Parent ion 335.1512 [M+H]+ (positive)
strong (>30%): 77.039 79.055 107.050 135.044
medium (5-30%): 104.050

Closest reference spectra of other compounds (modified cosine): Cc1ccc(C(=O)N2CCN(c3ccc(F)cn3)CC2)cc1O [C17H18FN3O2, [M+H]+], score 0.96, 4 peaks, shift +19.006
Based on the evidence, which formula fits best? C19H18N4O2
Structural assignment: Cc1ccc(C(=O)N2CCn3c(nnc3-c3ccccc3)C2)cc1O
Which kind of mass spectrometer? Bruker timsTOF Pro 2
CE: 60 eV
Collision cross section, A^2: 185.8
